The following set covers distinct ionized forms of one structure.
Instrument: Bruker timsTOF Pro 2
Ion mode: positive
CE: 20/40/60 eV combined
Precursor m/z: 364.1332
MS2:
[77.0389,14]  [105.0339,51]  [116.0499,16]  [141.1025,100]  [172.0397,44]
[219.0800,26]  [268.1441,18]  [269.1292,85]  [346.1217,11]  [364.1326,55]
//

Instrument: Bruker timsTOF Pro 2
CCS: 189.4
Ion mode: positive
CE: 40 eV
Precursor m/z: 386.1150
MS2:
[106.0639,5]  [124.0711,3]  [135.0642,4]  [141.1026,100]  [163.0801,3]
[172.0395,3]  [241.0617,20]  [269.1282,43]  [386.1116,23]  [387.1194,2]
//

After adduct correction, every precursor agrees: 363.1259 from 364.1332 as [M+H]+, 363.1258 from 386.1150 as [M+Na]+.
Anyone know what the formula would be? C17H21N3O4S
What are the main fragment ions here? from the [M+H]+ precursor, 269.1292 C16H17N2O2+, 219.0800 C8H15N2O3S+, 172.0397 C10H6NO2+, 141.1025 C7H13N2O+, 105.0339 C7H5O+
What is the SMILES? o1nc(C(=O)N2CCCCC2CNS(C)(=O)=O)cc1-c1ccccc1
Proper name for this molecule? N-{[1-(5-phenyl-1,2-oxazole-3-carbonyl)piperidin-2-yl]methyl}methanesulfonamide
